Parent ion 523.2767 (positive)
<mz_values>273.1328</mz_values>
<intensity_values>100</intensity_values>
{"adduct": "[2M+Na]+", "neutral_mass": "250.1430", "formula": "C12H18N4O2", "fragments": "273.1328 C12H18N4NaO2+", "instrument": "Bruker timsTOF Pro 2", "collision_energy": "40 eV", "ccs": "251.0"}
